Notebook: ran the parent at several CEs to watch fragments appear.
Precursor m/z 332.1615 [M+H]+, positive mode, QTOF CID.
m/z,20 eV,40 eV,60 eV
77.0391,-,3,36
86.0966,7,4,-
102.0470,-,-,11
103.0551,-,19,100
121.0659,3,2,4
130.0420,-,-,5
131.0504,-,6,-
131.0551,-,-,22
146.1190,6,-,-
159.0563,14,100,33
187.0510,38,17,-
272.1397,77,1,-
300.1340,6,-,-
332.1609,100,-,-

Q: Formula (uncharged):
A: C17H21N3O4
Q: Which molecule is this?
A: methyl 4-methyl-2-[2-(4-oxo-3,4-dihydrophthalazin-1-yl)acetamido]pentanoate
Q: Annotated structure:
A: COC(=O)C(CC(C)C)NC(=O)Cc1n[nH]c(=O)c2ccccc12
